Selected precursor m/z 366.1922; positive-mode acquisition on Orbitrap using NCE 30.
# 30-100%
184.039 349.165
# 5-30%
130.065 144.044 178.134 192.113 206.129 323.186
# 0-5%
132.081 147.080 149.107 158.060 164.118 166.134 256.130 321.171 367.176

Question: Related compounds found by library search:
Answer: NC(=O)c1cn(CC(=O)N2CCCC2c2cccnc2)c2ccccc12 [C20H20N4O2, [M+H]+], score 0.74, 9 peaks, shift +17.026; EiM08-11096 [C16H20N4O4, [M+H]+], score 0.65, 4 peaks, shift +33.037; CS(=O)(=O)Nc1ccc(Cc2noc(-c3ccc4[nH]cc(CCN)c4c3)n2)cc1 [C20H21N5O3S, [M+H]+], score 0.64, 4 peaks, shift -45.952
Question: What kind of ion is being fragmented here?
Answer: [M+H]+
Question: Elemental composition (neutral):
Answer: C20H23N5O2
Question: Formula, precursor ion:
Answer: C20H24N5O2+
Question: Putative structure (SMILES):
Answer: Cc1cc(C2CCCN(C(=O)Cn3cc(C(N)=O)c4ccccc43)C2)n[nH]1
